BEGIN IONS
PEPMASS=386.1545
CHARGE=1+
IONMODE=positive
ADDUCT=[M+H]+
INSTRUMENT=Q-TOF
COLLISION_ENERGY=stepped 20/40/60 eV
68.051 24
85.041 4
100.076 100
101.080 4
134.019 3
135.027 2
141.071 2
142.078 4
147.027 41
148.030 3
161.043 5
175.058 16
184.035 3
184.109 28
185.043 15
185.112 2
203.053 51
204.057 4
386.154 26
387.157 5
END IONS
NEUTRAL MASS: 385.1460
PRECURSOR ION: C20H24N3O3S+
FRAGMENTS: 203.053 C12H11OS+; 184.109 C8H14N3O2+; 147.027 C9H7S+; 100.076 C5H10NO+; 68.051 C4H6N+
FORMULA: C20H23N3O3S
RDBE: 11
GROUPS: amide; methoxy; benzene ring; pyrrolidine; thiophene
SMILES: c1cccc2c(CCCC(=O)N3CC(OC)CC3c3nnc(C)o3)csc12
